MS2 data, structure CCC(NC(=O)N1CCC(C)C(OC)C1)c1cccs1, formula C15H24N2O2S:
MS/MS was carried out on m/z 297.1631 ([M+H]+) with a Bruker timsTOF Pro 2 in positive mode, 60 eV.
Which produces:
125.0433(7) [C7H9S+] 110.0192(3) [C6H6S+] 98.0976(4) [C6H12N+] 97.0115(100) [C5H5S+]
91.0551(6) 82.0655(2) [C5H8N+] 81.0705(5) [C6H9+] 79.0544(4) [C6H7+]
Ion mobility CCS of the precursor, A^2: 166.1
